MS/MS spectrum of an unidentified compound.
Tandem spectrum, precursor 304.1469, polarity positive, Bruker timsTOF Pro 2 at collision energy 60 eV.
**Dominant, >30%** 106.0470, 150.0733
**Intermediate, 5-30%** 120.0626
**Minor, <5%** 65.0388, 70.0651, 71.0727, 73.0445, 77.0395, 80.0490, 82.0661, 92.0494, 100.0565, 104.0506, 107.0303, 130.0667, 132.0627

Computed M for [M+H]+: 304.1469 - 1.0073 = 303.1396
Elemental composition C13H19F2N3O3 (+0.6 ppm, RDBE 5), picked from 28 formulas within 10 ppm.
My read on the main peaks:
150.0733 C6H10F2NO+, loss of C7H10N2O2
120.0626 C5H8F2N+, loss of C8H12N2O3
106.0470 C4H6F2N+, loss of C9H14N2O3
100.0565 C5H7FN+, loss of C8H13FN2O3
71.0727 C4H9N+, loss of C9H11F2N2O3
Pieces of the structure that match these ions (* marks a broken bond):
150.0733 *CN1CCOCC(F)(F)C1
These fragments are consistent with 6,6-difluoro-4-{[5-(oxan-3-yl)-1,3,4-oxadiazol-2-yl]methyl}-1,4-oxazepane, C13H19F2N3O3 (FC1(F)COCCN(Cc2nnc(C3CCCOC3)o2)C1).
